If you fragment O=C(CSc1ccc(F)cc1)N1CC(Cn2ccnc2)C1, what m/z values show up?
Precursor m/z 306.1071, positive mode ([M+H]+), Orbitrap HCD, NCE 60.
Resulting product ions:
**30-100%** 44.9792 / 69.0444 / 70.0648 / 82.0522 / 107.0600 / 109.0756 / 141.0166
**5-30%** 41.0384 / 68.0491 / 69.0569 / 81.0443 / 121.0756
